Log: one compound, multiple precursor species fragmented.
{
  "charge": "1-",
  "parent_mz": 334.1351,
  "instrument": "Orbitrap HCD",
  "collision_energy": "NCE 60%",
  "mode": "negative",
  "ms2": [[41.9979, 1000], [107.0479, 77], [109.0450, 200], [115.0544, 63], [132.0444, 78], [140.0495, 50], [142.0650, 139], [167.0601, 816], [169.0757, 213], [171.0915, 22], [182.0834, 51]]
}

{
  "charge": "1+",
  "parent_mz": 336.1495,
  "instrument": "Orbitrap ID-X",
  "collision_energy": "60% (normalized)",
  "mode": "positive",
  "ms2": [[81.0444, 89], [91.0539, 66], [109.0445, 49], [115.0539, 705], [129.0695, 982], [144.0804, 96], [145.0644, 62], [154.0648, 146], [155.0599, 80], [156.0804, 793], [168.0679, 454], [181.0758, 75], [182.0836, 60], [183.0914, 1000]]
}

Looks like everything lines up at 335.1424 from 334.1351 as [M-H]-; 335.1422 from 336.1495 as [M+H]+ neutral.
Formula	C20H18FN3O
Fragments	from the [M+H]+ precursor, 183.0914 C12H11N2+; 168.0679 C11H8N2+; 156.0804 C11H10N+; 154.0648 C11H8N+; 115.0539 C9H7+
Name	2-(2-FLUOROPHENYL)-1-{4-PHENYL-1H,4H,5H,6H,7H-IMIDAZO[4,5-C]PYRIDIN-5-YL}ETHAN-1-ONE
Smiles	O=C(Cc1ccccc1F)N1CCc2[nH]cnc2C1c1ccccc1
